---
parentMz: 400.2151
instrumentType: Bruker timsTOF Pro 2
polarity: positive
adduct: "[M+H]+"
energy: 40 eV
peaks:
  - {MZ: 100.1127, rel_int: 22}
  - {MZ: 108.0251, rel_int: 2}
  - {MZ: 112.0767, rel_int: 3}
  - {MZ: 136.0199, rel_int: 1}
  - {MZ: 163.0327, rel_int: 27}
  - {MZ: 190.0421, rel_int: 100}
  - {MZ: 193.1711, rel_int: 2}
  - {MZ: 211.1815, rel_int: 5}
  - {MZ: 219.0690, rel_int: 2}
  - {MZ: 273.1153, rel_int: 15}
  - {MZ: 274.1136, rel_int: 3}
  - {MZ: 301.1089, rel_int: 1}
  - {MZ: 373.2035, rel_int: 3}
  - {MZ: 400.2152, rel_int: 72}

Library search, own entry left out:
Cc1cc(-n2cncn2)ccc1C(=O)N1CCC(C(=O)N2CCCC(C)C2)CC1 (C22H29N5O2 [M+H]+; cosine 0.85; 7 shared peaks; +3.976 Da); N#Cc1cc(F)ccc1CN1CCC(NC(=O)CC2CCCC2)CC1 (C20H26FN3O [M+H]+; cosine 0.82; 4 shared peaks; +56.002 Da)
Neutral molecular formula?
C21H26FN5O2
Annotate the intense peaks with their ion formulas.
273.1153 C14H14FN4O+, 211.1815 C12H23N2O+, 190.0421 C9H5FN3O+, 112.0767 C6H10NO+, 100.1127 C6H14N+
Which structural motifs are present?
amide, benzene ring, piperidine, aryl fluoride
Putative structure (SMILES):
CC1CCCN(C(=O)C2CCN(C(=O)c3ccc(-n4cncn4)c(F)c3)CC2)C1
